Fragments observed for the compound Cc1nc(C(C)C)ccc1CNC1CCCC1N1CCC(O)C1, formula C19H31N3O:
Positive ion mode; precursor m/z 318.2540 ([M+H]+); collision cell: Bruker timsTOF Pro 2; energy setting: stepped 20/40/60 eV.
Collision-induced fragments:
above 30% of base peak: 148.113 [C10H14N+],154.122 [C9H16NO+],231.186 [C15H23N2+]
5-30%: 126.090 [C7H12NO+],131.085 [C10H11+],133.087 [C9H11N+],136.113 [C9H14N+],160.052,232.178,318.254 [C19H32N3O+]
below 5%: 119.026,134.096 [C9H12N+],317.243 [C19H31N3O+]
